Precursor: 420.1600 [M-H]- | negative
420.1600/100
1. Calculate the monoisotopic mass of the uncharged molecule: 421.1671
2. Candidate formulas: C20H27N3O5S (+0.3 ppm), C16H30ClF2NO7 (-1.4 ppm), C19H25FN5O3P (-1.5 ppm), C13H33ClN5O4PS (-1.6 ppm), C16H34F2NO3PS2 (-3.1 ppm); 72 CHNOPSFCl formulas within 5 ppm
3. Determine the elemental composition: C20H27N3O5S
4. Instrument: Orbitrap ID-X
5. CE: NCE 20%
